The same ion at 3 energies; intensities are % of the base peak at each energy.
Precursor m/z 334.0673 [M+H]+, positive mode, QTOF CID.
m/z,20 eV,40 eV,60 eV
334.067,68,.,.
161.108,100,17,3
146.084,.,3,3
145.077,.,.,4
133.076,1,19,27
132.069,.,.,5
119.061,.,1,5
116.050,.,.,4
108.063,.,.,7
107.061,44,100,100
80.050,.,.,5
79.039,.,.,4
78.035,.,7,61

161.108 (C10H13N2+) is most intense at low collision energy but is overtaken by 107.061 (C6H7N2+) at high collision energy.
fragments: 161.108 C10H13N2+; 133.076 C8H9N2+; 107.061 C6H7N2+; 78.035 C5H4N+
formula: C14H16BrN5
smiles: Brc1cnc(NC2CCN(c3ccccn3)CC2)nc1
name: 5-bromo-N-[1-(pyridin-2-yl)piperidin-4-yl]pyrimidin-2-amine
